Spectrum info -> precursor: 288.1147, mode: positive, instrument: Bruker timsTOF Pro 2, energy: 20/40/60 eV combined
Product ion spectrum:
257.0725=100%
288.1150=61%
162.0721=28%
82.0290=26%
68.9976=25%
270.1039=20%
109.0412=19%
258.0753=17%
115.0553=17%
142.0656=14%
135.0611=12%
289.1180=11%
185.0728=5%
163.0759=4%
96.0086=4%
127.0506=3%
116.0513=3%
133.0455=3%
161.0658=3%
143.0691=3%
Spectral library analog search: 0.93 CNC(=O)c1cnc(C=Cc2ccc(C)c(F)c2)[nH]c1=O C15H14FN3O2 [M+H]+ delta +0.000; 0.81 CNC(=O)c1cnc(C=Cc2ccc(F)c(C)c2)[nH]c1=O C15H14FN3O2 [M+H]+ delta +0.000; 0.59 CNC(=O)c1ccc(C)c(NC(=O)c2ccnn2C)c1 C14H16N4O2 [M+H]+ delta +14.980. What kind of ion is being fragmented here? [M+H]+. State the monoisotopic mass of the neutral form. 287.1070. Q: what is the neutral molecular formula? C15H14FN3O2. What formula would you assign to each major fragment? 270.1039 C15H13FN3O+, 257.0725 C14H10FN2O2+, 135.0611 C9H8F+. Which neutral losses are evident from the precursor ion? H2O (water) to 270.1039, CH5N (methylamine) to 257.0725. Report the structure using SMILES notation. CNC(=O)c1cnc(C=Cc2cc(C)ccc2F)[nH]c1=O.
